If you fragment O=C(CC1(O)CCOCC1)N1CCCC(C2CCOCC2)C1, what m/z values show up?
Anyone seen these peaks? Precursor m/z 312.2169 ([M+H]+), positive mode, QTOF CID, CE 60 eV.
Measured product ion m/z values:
67.0546  509, 77.0390  750, 79.0548  996, 81.0701  1000, 84.0815  524, 91.0549  964, 93.0706  719, 95.0864  324, 105.0705  497, 107.0862  319, 122.0974  375, 124.1131  387
CCS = 178.5
